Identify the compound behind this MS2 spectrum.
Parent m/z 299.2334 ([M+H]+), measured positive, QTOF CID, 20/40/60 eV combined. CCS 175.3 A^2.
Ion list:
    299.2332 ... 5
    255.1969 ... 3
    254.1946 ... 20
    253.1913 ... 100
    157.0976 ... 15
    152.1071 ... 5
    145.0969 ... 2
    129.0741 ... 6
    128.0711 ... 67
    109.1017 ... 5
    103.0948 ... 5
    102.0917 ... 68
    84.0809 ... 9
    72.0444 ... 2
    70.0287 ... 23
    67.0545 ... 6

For [M+H]+ the neutral molecule weighs 299.2334 - 1.0073 = 298.2261.
5 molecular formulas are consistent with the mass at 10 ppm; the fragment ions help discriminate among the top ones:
C16H30N2O3 +1.6 ppm, 91%
C14H27FN6 -6.7 ppm, 8%
C9H27FN8O2 +6.8 ppm, 50%
C16H30F4 -7.5 ppm, 0%
C14H29F3N2O +9.8 ppm, 50%
Fragment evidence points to C16H30N2O3; deviation +1.6 ppm, 3 rings plus double bonds.
Going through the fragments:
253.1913 C14H25N2O2+, loss of ethanol (C2H6O)
157.0976 C7H13N2O2+, loss of C9H18O
152.1071 C9H14NO+, loss of C7H17NO2
128.0711 C6H10NO2+, loss of C10H21NO
109.1017 C8H13+, loss of C8H18N2O3
102.0917 C5H12NO+, loss of C11H19NO2
84.0809 C5H10N+, loss of C11H21NO3
70.0287 C3H4NO+, loss of C13H27NO2
67.0545 C5H7+, loss of C11H24N2O3
Fragments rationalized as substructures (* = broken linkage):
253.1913 *C(CCNC(=O)N1CCOC(C)C1)C1CCCC1
157.0976 *CNC(=O)N1CCOC(C)C1
152.1071 *C(=O)NCCC(*)C1CCCC1
128.0711 *C(=O)N1CCOC(C)C1
Correct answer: CCOC(CCNC(=O)N1CCOC(C)C1)C1CCCC1 with formula C16H30N2O3
